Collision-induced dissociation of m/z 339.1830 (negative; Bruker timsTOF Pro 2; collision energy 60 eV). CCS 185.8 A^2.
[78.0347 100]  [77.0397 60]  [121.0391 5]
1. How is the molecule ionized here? [M-H]-
2. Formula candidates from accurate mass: C16H33FO2S2 (-1.0 ppm), C19H24N4O2 (+1.0 ppm), C12H29N4O5P (+8.0 ppm); 38 CHNOPSFCl formulas within 10 ppm
3. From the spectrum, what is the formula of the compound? C19H24N4O2
4. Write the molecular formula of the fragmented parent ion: C19H23N4O2-
5. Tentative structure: CC(C)N(Cc1ccccc1)C(=O)NCCNC(=O)c1cccnc1
